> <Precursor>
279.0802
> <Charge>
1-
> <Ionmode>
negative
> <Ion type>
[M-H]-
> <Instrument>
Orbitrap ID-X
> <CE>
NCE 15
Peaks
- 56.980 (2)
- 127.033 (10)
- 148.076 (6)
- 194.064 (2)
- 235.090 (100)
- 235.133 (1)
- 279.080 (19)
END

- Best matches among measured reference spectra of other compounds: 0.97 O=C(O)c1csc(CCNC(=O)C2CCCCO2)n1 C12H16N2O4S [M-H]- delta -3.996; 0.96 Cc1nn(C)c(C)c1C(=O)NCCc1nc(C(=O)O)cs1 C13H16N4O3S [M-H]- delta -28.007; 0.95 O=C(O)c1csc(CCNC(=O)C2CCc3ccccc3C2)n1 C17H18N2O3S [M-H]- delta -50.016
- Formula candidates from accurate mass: C8H17ClN6OS (+0.6 ppm), C14H9FN6 (+0.7 ppm), C13H16N2O3S (-2.5 ppm), C13H19ClF2S (+3.8 ppm), C21H12O (-4.8 ppm); 17 CHNOPSFCl formulas within 5 ppm
- Best-fit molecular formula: C13H16N2O3S
- SMILES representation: O=C(O)c1csc(CCNC(=O)C2CC=CCC2)n1
